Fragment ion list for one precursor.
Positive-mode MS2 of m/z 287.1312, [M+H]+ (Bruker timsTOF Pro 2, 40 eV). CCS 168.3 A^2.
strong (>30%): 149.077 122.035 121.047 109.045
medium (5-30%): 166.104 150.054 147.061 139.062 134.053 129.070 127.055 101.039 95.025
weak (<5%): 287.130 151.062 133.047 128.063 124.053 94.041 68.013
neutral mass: 286.1230
precursor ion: C15H16FN4O+
fragments: 149.077 C10H10F+, 139.062 C5H7N4O+, 122.035 C5H4N3O+, 121.047 C8H6F+, 109.045 C7H6F+
diagnostic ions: 109.045 = fluorobenzyl
formula: C15H15FN4O
rdbe: 10
groups: amide, aniline nitrogen, benzene ring, pyrimidine, aryl fluoride
smiles: Nc1ncncc1C(=O)NCC1(c2cccc(F)c2)CC1
